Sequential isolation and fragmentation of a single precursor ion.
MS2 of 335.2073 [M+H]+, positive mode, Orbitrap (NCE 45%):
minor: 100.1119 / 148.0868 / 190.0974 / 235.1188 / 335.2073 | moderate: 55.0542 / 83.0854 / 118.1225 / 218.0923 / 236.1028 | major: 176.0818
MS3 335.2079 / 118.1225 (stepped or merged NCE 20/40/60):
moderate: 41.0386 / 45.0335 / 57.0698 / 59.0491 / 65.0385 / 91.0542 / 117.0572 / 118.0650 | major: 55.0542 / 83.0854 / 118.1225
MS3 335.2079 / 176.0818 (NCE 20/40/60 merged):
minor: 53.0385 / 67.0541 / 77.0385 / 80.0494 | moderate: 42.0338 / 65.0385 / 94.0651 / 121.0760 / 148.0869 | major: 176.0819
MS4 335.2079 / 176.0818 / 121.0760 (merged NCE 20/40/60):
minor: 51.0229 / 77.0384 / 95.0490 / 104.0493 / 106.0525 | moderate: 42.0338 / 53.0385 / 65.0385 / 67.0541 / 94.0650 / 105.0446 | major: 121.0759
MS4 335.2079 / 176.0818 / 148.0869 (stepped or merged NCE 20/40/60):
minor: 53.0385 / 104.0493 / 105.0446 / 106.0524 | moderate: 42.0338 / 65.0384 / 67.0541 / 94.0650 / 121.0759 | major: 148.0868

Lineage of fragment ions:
C17H27N4O3+, minus C11H11N3O2 gives C6H16NO+
C17H27N4O3+, minus C8H17NO2 gives C9H10N3O+, minus C2HNO gives C7H9N2+
C17H27N4O3+, minus C8H17NO2 gives C9H10N3O+, minus CO gives C8H10N3+
{"formula": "C17H26N4O3", "smiles": "CCC(C)C(CO)NC(=O)CCc1c(C)nc2cc(=O)[nH]n2c1C"}
